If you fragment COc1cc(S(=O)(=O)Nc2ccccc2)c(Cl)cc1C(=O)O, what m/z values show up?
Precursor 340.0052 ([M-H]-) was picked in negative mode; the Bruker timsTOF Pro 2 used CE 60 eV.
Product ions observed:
mass_to_charge = [75.0231,90.0335,91.0417,92.0499,105.0344,125.9879,141.9829,152.0502,153.0584,155.0370,169.9772,180.0449,181.0524,216.0212]
ab = [10,4,13,100,5,2,8,3,35,3,8,2,60,8]
